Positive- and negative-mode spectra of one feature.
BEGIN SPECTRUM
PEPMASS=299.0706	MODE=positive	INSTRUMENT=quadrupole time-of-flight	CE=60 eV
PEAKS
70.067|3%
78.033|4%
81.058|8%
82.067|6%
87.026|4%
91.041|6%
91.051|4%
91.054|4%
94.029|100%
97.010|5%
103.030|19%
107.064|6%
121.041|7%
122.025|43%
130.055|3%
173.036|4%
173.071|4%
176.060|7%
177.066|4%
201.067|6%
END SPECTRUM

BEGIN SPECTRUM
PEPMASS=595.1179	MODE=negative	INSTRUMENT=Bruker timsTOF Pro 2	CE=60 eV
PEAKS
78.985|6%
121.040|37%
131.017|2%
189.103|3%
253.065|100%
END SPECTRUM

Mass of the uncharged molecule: 298.0633 from 299.0706 as [M+H]+; 298.0626 from 595.1179 as [2M-H]-.
{"formula": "C12H14N2O5S", "fragments": "from the [2M-H]- precursor, 253.065 C11H13N2O3S-, 121.040 C6H5N2O-, 78.985 CH3O2S-", "smiles": "O=C(O)c1cccc(C(=O)NC2CCCS(=O)(=O)C2)n1"}
